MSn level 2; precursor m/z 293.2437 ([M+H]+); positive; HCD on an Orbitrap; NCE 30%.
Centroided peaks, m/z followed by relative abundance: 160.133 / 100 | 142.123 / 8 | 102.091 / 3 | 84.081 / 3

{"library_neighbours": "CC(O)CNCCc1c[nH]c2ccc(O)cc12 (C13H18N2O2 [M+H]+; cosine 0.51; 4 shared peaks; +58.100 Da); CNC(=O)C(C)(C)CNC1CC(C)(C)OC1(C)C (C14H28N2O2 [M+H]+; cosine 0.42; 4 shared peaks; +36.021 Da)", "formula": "C14H32N2O4", "rdbe": "0", "class": "Organic nitrogen compounds > Organonitrogen compounds > Amines", "smiles": "CC(O)CN(CCN(CC(C)O)CC(C)O)CC(C)O"}
